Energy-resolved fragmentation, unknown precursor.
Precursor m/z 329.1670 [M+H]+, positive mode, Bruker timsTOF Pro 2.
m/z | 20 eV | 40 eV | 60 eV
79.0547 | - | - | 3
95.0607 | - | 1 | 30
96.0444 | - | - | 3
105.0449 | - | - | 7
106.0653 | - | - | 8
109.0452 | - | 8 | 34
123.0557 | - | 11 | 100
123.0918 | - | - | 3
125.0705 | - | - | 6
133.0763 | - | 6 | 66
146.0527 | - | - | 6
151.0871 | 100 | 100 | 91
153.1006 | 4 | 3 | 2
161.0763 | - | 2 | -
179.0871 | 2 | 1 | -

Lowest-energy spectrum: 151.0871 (C8H11N2O+) on top. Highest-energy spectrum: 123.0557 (C6H7N2O+) on top.
1. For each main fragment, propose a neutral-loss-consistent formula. 151.0871 C8H11N2O+, 133.0763 C8H9N2+, 123.0557 C6H7N2O+, 109.0452 C7H6F+, 95.0607 C5H7N2+
2. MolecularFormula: C19H21FN2O2
3. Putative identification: 1-[4-(3-fluorophenyl)-3-methylbutanoyl]-1,2,3,4,7,8-hexahydro-1,7-naphthyridin-8-one
4. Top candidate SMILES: CC(CC(=O)N1CCCc2cc[nH]c(=O)c21)Cc1cccc(F)c1
